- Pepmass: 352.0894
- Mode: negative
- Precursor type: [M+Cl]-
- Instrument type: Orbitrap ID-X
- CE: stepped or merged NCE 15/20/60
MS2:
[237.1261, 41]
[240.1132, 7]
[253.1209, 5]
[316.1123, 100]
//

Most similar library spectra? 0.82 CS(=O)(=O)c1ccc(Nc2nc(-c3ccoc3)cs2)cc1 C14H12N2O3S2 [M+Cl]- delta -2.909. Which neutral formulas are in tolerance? C16H19N3O2S (+0.6 ppm), C14H21FNO4P (+2.4 ppm), C8H23N5O4S2 (+2.7 ppm), C11H14F3N7O (-3.8 ppm), C13H17F6NO (-4.5 ppm); 23 CHNOPSFCl formulas within 5 ppm. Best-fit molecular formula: C16H19N3O2S. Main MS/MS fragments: 316.1123 C16H18N3O2S-; 237.1261 C15H15N3-. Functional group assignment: sulfone; aniline nitrogen; benzene ring; pyrimidine. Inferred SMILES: CCc1cc(Nc2ccc(S(C)(=O)=O)cc2)nc(C2CC2)n1. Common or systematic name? 2-cyclopropyl-6-ethyl-N-(4-methanesulfonylphenyl)pyrimidin-4-amine.
